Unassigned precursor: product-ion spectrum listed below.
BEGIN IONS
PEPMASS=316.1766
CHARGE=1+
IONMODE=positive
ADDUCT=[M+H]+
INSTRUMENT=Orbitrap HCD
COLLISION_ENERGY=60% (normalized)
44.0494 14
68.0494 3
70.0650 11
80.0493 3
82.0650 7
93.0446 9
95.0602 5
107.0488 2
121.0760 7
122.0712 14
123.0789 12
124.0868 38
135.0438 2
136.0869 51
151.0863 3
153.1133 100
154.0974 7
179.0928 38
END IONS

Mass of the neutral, [M+H]+ basis: 316.1766 - 1.0073 = 315.1693 Da
Accurate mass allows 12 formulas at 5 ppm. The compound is C16H21N5O2 (-0.6 ppm, 9 rings plus double bonds).
Can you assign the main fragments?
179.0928 C8H11N4O+, loss of C8H11NO
153.1133 C7H13N4+, loss of C9H9NO2
136.0869 C7H10N3+, loss of C9H12N2O2
124.0868 C6H10N3+, loss of C10H12N2O2
123.0789 C6H9N3+, loss of C10H13N2O2
122.0712 C6H8N3+, loss of C10H14N2O2
121.0760 C7H9N2+, loss of C9H13N3O2
93.0446 C5H5N2+, loss of C11H17N3O2
44.0494 C2H6N+, loss of C14H16N4O2
The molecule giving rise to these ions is COc1ccc(NC(=O)NCc2nccc(N(C)C)n2)c(C)c1 (C16H21N5O2).
